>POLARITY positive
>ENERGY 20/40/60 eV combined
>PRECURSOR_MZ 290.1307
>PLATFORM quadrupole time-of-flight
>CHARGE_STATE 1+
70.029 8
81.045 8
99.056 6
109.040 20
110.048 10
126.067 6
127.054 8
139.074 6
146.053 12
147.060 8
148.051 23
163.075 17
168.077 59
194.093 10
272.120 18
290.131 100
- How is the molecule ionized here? [M+H]+
- Fragment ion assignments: 272.120 C15H15FN3O+; 194.093 C9H12N3O2+; 168.077 C7H10N3O2+; 148.051 C7H6N3O+; 147.060 C10H8F+; 146.053 C10H7F+; 127.054 C10H7+; 110.048 C5H6N2O+
- Which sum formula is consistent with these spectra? C15H16FN3O2
- Annotation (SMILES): COc1ccnc(N2CC(O)CC2c2ccc(F)cc2)n1
